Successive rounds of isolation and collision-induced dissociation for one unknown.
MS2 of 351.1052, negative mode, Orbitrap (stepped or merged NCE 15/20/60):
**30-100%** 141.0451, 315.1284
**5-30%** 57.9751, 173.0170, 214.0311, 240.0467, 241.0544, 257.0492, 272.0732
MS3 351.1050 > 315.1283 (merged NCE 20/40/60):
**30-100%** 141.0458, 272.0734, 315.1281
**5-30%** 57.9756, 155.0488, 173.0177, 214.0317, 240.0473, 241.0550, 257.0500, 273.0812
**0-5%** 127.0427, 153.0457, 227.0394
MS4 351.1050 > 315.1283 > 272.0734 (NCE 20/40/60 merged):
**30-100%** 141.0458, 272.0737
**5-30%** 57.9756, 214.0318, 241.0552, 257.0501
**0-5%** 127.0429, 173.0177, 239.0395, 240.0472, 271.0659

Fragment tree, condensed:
C16H20ClN4OS- -(ClH)-> C16H19N4OS- -(C3H7)-> C13H12N4OS-
Adduct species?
[M+Cl]-
Proposed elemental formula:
C16H20N4OS
Structure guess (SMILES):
COCCn1c(SC(C)C)nnc1-c1c[nH]c2ccccc12
